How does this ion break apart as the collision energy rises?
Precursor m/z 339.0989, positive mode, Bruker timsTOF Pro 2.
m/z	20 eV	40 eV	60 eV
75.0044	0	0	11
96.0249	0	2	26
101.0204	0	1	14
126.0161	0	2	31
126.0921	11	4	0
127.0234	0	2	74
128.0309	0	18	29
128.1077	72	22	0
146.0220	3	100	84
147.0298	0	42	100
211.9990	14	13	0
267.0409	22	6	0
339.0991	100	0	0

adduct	[M+H]+
fragments	267.0409 C9H10F3N2O2S+; 211.9990 C6H5F3NO2S+; 146.0220 C6H3F3N+; 128.1077 C7H14NO+; 128.0309 C6H4F2N+; 126.0921 C7H12NO+
formula	C13H17F3N2O3S
smiles	CC1CN(S(=O)(=O)c2ccc(C(F)(F)F)nc2)C(C)(C)CO1
name	2,5,5-trimethyl-4-{[6-(trifluoromethyl)pyridin-3-yl]sulfonyl}morpholine
